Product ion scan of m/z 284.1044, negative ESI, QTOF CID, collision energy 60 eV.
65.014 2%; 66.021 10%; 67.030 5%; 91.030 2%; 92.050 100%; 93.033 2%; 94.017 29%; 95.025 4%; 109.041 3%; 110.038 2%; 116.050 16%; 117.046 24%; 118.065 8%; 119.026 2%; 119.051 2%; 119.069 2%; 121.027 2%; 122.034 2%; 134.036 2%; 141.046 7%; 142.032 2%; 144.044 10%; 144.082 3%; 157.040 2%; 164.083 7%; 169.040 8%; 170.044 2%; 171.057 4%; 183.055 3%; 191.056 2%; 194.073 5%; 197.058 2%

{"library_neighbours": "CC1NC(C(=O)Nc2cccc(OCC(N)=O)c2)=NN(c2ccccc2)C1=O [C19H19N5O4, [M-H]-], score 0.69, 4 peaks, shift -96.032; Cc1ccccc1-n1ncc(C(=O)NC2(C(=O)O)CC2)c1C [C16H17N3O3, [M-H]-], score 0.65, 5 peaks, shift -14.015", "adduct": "[M-H]-", "candidate_formulas": "C15H15N3O3 (+1.2 ppm), C12H22ClF2NS (-4.5 ppm), C8H20N3O6P (+9.5 ppm); 30 CHNOPSFCl formulas within 10 ppm", "formula": "C15H15N3O3", "smiles": "O=C(O)C1CCCN1C(=O)c1cncn1-c1ccccc1", "name": "1-(1-phenyl-1H-imidazole-5-carbonyl)pyrrolidine-2-carboxylic acid"}
